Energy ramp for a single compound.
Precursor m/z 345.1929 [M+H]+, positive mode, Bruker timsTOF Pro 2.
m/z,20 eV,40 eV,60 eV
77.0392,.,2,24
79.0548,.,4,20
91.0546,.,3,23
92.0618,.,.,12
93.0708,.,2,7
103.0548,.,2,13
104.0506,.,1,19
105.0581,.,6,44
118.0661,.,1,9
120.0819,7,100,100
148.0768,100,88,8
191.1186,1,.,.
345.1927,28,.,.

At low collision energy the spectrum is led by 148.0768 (C9H10NO+); at high energy, 120.0819 (C8H10N+) takes over.
Q: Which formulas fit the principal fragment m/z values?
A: 148.0768 C9H10NO+; 120.0819 C8H10N+; 105.0581 C7H7N+; 104.0506 C7H6N+; 103.0548 C8H7+; 91.0546 C7H7+; 79.0548 C6H7+; 77.0392 C6H5+
Q: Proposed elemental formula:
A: C18H24N4O3
Q: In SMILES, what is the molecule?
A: CC(C)c1nnc(C2CN(C(=O)c3cccc(N(C)C)c3)CCO2)o1
